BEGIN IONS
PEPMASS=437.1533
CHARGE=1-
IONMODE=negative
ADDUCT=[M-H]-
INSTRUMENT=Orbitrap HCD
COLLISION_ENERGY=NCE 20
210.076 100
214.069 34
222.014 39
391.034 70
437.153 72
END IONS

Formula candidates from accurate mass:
C24H26N2O4S (-1.7 ppm), C18H28ClF5O4 (+2.2 ppm), C16H28ClFN6O3S (-2.4 ppm), C16H25ClF2N6O4 (+2.7 ppm), C24H32ClFS2 (-2.8 ppm); 114 CHNOPSFCl formulas within 5 ppm
What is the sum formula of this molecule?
C24H26N2O4S
Fragment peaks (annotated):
214.069 C13H12NS-, 210.076 C10H12NO4-
SMILES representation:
COc1cc(C(=O)NCC(c2cccs2)N2CCc3ccccc32)cc(OC)c1OC
